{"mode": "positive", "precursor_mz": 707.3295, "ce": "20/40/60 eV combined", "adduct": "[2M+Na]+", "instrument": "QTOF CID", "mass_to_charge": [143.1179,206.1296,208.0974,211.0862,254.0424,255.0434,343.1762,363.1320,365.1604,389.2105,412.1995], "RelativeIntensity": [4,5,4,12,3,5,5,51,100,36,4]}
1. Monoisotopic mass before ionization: 342.1692
2. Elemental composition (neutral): C18H22N4O3
3. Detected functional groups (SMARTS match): amide, lactam, nitrile, pyridine
4. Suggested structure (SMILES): N#Cc1c2c(cn(CC(=O)NCCCN3CCCC3=O)c1=O)CCC2
